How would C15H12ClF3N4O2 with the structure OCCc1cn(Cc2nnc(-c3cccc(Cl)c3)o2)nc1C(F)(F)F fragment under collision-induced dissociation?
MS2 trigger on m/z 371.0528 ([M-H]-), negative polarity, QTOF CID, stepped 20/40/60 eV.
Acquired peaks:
371.0532:100[C15H11ClF3N4O2-] 179.0439:95[C6H6F3N2O-] 139.0317:41[C6H4FN2O-] 129.0273:20[C5H3F2N2-] 119.0253:14 109.0213:11 151.0065:10 161.0330:10[C6H4F3N2-] 219.0392:9 218.0534:8 91.0312:8 159.0373:6[C6H5F2N2O-]
